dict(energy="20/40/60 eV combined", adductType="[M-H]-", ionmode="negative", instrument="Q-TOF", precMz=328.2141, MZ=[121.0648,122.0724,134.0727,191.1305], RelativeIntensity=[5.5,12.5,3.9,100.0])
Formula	C18H27N5O
Smiles	O=C(NCC1CC=CCC1)N1CCCC(c2n[nH]c(C3CC3)n2)C1
